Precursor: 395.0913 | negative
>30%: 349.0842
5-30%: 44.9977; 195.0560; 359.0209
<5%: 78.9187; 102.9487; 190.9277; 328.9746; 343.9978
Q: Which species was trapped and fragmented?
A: [M+HCOO]-
Q: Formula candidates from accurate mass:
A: C19H15ClN4O (-1.0 ppm), C10H19N6O4PS (+1.4 ppm), C16H18N2O5S (-1.6 ppm), C17H19O6P (+3.3 ppm), C12H21ClF2O7 (-3.7 ppm); 56 CHNOPSFCl formulas within 5 ppm
Q: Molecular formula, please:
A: C19H15ClN4O
Q: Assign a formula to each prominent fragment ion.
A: 195.0560 C12H7N2O-
Q: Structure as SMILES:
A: Nc1n[nH]c2cc(-c3ccc(=O)n(Cc4cccc(Cl)c4)c3)ccc12
Q: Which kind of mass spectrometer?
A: Orbitrap ID-X, MSn scans merged into one pseudo-MS2
Q: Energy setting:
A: NCE 15/20/40/60 merged
